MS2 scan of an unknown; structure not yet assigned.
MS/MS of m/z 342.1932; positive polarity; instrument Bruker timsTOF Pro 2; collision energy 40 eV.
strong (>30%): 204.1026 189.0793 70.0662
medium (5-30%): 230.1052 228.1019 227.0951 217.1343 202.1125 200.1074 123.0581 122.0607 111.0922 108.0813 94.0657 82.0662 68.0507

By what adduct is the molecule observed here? [M+H]+
Enter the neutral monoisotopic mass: 341.1852
Which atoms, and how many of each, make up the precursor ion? C18H24N5O2+
Which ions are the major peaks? 227.0951 C12H11N4O+, 189.0793 C9H9N4O+, 108.0813 C7H10N+, 70.0662 C4H8N+, 68.0507 C4H6N+
Which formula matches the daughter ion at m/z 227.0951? C12H11N4O+
Neutral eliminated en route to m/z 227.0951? C6H13NO
Empirical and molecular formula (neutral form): C18H23N5O2
Deduced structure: Cc1cc(C)c2c(c1)N(C(=O)c1nnn(C3CCNC3)c1C)CCO2
